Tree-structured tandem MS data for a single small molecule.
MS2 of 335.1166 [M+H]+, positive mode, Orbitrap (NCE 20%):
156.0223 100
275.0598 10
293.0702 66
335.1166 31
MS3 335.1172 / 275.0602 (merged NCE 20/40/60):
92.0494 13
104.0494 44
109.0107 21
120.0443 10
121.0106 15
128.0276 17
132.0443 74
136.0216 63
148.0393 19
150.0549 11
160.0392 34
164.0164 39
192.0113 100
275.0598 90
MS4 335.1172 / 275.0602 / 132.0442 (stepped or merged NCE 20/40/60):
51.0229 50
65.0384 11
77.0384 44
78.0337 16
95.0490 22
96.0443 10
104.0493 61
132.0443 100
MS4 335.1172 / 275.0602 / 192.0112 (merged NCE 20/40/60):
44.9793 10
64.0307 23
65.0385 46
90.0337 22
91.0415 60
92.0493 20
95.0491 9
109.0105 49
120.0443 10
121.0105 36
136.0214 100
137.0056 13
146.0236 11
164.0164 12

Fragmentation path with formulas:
C15H19N4O3S+, minus C3H8O gives C12H11N4O2S+, minus C4H5N3OS gives C8H6NO+
C15H19N4O3S+, minus C3H8O gives C12H11N4O2S+, minus C3H5N3 gives C9H6NO2S+
formula	C15H18N4O3S
smiles	CC(C)OC(=O)c1cccc(NC(=O)CSc2nncn2C)c1
